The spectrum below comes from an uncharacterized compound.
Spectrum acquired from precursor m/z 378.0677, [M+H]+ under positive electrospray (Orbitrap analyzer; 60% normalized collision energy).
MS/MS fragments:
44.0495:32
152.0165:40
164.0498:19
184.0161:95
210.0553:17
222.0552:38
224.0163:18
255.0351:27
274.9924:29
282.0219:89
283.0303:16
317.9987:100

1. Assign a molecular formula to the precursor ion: C17H17ClN3O3S+
2. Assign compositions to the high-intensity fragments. 317.9987 C15H9ClNO3S+, 282.0219 C15H8NO3S+, 184.0161 C8H7ClNO2+
3. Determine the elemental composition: C17H16ClN3O3S
4. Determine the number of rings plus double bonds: 11
5. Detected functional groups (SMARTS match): lactam; tertiary amine; aniline nitrogen; benzene ring; thiophene; aryl chloride
6. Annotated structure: c1(C2NC(=O)c3c(sc4c3CCN(C)C4)N2)cc2c(cc1Cl)OCO2
